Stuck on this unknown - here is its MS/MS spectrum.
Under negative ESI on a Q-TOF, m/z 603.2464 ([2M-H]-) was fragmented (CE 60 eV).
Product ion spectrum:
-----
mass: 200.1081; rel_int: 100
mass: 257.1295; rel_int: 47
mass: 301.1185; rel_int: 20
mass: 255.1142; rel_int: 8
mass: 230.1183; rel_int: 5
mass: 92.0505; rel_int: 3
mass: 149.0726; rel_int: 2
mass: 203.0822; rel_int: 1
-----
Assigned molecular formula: C16H18N2O4. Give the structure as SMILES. O=C(O)CNC(=O)c1ccc(NC(=O)C2CC3(CC3)C2)cc1.
